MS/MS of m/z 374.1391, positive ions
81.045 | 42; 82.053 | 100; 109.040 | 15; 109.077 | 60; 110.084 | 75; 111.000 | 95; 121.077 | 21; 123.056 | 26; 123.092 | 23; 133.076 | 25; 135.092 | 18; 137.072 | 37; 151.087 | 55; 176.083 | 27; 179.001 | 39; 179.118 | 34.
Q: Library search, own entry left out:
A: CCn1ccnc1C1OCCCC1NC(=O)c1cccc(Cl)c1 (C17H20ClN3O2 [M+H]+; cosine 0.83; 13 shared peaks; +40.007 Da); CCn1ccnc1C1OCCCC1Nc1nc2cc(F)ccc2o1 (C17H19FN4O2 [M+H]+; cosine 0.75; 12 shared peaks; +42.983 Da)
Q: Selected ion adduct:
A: [M+H]+
Q: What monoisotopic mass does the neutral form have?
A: 373.1306
Q: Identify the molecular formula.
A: C18H20ClN5O2
Q: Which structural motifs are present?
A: benzene ring, imidazole, aryl chloride
Q: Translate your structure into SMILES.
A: CCn1ccnc1C1OCCCC1Nc1nc(-c2cccc(Cl)c2)no1
Q: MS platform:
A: Bruker timsTOF Pro 2
Q: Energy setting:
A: 60 eV
Q: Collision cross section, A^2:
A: 188.4
